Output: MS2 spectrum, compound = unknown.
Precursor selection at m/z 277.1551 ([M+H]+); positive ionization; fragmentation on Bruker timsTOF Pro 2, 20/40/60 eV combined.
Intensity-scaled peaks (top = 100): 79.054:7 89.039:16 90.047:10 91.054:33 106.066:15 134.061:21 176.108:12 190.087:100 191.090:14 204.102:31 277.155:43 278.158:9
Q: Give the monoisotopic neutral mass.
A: 276.1474
Q: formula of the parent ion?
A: C15H21N2O3+
Q: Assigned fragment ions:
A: 204.102 C12H14NO2+, 190.087 C11H12NO2+, 176.108 C11H14NO+, 134.061 C8H8NO+, 106.066 C7H8N+, 91.054 C7H7+, 90.047 C7H6+, 89.039 C7H5+
Q: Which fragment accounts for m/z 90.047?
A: C7H6+
Q: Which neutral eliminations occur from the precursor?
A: C4H9NO (morpholine) to 190.087
Q: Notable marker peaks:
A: 91.054 = benzyl/tropylium
Q: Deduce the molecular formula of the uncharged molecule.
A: C15H20N2O3
Q: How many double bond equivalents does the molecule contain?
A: 7
Q: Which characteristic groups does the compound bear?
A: amide; benzene ring; morpholine
Q: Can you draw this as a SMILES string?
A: c1(C(=O)N2CCOCC2)ccc(CNC(=O)CC)cc1
